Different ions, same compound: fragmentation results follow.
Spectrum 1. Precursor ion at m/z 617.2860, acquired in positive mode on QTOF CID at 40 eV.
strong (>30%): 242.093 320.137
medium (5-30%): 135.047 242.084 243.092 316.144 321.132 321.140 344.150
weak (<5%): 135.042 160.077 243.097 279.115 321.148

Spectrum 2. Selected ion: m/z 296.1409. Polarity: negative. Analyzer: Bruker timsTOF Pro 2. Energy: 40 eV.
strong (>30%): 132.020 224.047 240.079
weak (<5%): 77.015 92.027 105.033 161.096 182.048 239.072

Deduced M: 297.1484 from 617.2860 as [2M+Na]+; 297.1482 from 296.1409 as [M-H]-.
1. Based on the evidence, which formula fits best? C17H19N3O2
2. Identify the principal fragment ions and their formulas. from the [M-H]- precursor, 240.079 C13H10N3O2-, 224.047 C12H6N3O2-, 132.020 C6H2N3O-, 105.033 C7H5O-
3. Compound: N-(1-tert-butyl-4-cyano-1H-pyrrol-2-yl)-3-methoxybenzamide
4. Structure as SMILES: COc1cccc(C(=O)Nc2cc(C#N)cn2C(C)(C)C)c1
